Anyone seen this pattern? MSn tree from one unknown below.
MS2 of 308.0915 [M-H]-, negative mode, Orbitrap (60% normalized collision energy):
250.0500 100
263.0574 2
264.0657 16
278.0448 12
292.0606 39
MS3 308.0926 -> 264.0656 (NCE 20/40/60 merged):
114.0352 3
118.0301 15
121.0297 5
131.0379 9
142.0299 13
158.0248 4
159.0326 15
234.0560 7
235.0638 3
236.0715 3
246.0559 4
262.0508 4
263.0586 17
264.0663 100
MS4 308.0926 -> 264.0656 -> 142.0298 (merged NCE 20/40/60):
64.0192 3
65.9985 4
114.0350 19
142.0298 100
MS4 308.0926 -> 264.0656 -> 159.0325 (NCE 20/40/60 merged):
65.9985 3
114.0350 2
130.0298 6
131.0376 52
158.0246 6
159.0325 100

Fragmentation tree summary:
C18H14NO4- -(C2H4O)-> C16H10NO3- -(C7H6O2)-> C9H4NO-
C18H14NO4- -(C2H4O)-> C16H10NO3- -(C7H5O)-> C9H5NO2-
{"formula": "C18H15NO4", "smiles": "COc1cc2[nH]cc(C(=O)c3ccccc3)c(=O)c2cc1OC"}
